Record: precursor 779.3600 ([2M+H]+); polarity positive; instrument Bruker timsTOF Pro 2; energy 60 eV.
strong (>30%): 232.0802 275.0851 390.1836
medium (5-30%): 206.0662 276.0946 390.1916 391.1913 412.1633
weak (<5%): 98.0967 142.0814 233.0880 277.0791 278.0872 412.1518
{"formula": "C20H27N3O3S", "fragments": "275.0851 C14H15N2O2S+, 232.0802 C13H14NOS+", "smiles": "COc1ccc(-c2nc(C)c(C(C)NC(=O)N3CCC(C)(O)CC3)s2)cc1"}
